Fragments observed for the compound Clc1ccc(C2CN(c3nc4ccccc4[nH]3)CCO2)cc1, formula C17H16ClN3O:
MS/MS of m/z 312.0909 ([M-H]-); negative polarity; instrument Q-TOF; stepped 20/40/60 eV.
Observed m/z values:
117.046|8.6 (C7H5N2-)
131.051|15.6 (C9H7O-)
132.057|19.7 (C7H6N3-)
153.011|22.3 (C8H6ClO-)
158.072|68.9 (C9H8N3-)
172.088|13.2 (C10H10N3-)
294.082|14.9 (C17H13ClN3-)
312.092|100.0 (C17H15ClN3O-)
